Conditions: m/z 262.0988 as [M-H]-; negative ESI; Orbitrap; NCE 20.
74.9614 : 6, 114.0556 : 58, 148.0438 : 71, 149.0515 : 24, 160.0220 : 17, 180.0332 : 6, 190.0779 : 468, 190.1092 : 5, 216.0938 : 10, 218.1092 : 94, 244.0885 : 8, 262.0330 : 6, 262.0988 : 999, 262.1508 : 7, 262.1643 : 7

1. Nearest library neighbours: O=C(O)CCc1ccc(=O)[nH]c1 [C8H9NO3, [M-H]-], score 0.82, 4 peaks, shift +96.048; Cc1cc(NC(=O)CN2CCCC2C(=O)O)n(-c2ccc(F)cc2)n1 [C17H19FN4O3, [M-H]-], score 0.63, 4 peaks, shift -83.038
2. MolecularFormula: C13H14FN3O2
3. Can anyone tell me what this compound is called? (2R)-1-[(4-fluoro-1H-1,3-benzodiazol-2-yl)methyl]pyrrolidine-2-carboxylic acid
4. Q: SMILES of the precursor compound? C(c1nc2c(F)cccc2[nH]1)N1CCCC1C(=O)O
